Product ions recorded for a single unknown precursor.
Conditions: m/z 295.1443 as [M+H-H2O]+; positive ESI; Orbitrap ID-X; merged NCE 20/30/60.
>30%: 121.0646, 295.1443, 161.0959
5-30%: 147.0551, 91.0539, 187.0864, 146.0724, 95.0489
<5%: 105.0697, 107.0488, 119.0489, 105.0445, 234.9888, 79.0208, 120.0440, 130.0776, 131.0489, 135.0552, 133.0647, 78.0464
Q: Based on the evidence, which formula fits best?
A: C18H20N2O3
Q: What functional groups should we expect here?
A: alcohol; methoxy; aniline nitrogen; benzene ring
Q: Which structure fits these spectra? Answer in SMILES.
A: COc1ccc(CC(C)(O)CNc2nc3ccccc3o2)cc1
